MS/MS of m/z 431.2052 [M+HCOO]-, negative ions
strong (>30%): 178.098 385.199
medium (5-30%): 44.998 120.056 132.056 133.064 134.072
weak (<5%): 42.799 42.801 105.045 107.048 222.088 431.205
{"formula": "C19H26N6O3", "rdbe": "10", "smiles": "Cn1cc(C2OCCCC2NC(=O)Nc2ccc(N3CCOCC3)nc2)cn1", "instrument": "Orbitrap ID-X", "collision_energy": "stepped or merged NCE 15/20/60"}
